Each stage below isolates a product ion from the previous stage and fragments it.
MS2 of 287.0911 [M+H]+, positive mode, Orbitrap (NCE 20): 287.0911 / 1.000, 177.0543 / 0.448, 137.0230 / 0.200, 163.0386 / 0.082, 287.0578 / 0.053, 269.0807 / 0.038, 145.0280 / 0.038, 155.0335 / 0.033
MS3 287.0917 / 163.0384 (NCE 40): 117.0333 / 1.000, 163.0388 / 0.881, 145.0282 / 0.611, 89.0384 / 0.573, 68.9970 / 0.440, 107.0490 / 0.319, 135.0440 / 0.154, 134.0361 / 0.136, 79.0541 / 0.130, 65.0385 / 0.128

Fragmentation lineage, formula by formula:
C16H15O5+, minus C7H8O2 gives C9H7O3+
{"formula": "C16H14O5", "smiles": "COc1cc(C=CC(=O)c2ccc(O)cc2O)ccc1O", "name": "Homobutein", "main_family": "Fabaceae"}
